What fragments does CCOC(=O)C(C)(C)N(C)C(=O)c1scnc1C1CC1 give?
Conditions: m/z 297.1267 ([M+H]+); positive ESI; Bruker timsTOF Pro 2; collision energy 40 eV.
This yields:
- High [above 30% of base peak]: 97.0109, 124.0222, 152.0171
- Mid [5-30%]: 72.0810, 98.0079, 100.1125, 116.0710, 126.0018, 126.0378, 144.1026, 155.0276, 183.0600
CCS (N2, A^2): 170.4
